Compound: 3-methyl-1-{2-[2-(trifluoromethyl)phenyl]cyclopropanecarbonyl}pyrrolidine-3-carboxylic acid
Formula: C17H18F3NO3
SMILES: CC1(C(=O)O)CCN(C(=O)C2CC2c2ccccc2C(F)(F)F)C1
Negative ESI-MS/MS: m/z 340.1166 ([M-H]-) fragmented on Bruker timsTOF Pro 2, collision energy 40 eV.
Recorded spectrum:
145.0272 999
296.1268 773
185.0585 503
181.0534 409
125.0397 292
211.0378 247
145.0460 246
228.0647 242
128.0710 202
188.0510 156
140.0497 139
165.0528 138
340.1177 134
221.0847 124
168.0462 109
68.9966 95
Ion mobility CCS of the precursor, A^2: 187.9
